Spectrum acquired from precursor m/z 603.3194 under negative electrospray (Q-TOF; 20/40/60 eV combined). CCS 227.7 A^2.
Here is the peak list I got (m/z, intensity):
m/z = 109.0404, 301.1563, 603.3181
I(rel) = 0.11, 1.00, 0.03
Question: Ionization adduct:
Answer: [2M-H]-
Question: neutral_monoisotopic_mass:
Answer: 302.1630
Question: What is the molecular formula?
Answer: C17H22N2O3
Question: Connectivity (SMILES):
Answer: C12(O)CC3CC(C1)CC(CC(=O)Nc1cnccc1O)(C3)C2
